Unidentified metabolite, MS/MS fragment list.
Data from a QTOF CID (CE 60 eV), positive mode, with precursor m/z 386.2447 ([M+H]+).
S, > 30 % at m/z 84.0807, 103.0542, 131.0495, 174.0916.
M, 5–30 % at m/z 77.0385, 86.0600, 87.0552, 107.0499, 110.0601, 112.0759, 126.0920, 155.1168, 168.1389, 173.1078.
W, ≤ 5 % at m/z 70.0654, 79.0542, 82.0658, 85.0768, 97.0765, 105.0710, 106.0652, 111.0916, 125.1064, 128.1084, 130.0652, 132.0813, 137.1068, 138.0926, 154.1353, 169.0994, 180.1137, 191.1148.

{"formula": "C22H31N3O3", "smiles": "C1C(C(=O)N2CCNC(=O)CC2c2ccccc2)CCCN1C(=O)C(C)(C)C", "name": "1-[1-(2,2-dimethylpropanoyl)piperidine-3-carbonyl]-7-phenyl-1,4-diazepan-5-one"}
